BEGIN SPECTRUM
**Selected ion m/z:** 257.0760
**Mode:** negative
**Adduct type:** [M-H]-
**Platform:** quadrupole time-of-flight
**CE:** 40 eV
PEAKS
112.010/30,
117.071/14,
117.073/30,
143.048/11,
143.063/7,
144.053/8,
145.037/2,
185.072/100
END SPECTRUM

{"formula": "C14H14N2OS", "groups": "amide; benzene ring; thiazole", "smiles": "Cc1csc(NC(=O)C2CC2c2ccccc2)n1", "name": "N-(4-methyl-1,3-thiazol-2-yl)-2-phenylcyclopropane-1-carboxamide"}
